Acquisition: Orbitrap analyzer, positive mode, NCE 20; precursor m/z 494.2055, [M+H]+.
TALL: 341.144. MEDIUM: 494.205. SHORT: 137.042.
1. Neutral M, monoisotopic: 493.1970
2. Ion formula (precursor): C26H32N5OS2+
3. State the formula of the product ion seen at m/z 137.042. C8H9S+
4. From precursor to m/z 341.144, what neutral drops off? C8H11NS
5. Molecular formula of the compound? C26H31N5OS2
6. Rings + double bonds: 14
7. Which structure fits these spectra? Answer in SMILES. CSc1ccc(CNC(=O)CSc2nccc(N3CCN(c4cc(C)ccc4C)CC3)n2)cc1
